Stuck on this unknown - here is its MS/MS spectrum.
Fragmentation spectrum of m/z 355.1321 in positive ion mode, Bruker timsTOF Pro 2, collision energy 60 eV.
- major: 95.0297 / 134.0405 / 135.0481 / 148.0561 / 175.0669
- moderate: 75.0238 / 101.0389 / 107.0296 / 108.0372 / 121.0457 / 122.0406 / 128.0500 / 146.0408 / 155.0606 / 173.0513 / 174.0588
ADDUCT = [M+H]+
FORMULA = C17H15FN6O2
SMILES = Cn1c(=O)c2c(ncn2Cc2ccn(-c3cccc(F)c3)n2)n(C)c1=O
